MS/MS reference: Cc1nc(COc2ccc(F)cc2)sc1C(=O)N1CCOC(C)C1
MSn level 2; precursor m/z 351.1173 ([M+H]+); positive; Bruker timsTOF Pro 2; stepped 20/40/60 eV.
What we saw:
70.996, 3
72.003, 3
85.011, 4
98.061, 17
99.068, 5
100.076, 16
111.014, 5
112.022, 56
113.030, 24
126.055, 6
139.009, 15
140.017, 34
182.051, 3
198.059, 2
211.091, 3
239.085, 91
240.093, 100
250.034, 8
351.118, 58
